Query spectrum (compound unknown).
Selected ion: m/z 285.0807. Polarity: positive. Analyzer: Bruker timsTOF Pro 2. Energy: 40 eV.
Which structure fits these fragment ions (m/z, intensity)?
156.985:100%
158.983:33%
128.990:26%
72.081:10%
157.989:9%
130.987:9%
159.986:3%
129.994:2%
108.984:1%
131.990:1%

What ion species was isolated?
[M+H]+
What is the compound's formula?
C13H14ClFN2O2
SMILES:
CC1(C)CNC(=O)CN1C(=O)c1ccc(F)c(Cl)c1
What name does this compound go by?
4-(3-chloro-4-fluorobenzoyl)-5,5-dimethylpiperazin-2-one
